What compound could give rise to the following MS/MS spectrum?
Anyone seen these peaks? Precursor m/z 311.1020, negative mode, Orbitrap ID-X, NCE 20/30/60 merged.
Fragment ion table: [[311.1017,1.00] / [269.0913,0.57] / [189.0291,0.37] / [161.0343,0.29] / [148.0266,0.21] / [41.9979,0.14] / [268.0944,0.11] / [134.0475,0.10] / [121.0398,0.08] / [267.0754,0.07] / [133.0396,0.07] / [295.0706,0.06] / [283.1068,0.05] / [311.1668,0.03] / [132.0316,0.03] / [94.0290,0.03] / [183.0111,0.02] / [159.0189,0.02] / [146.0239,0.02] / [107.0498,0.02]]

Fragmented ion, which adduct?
[M-H]-
State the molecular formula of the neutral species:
C17H16N2O4
Please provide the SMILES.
COc1c(C)cccc1C(=O)Nc1ccc2c(c1)NC(=O)CO2
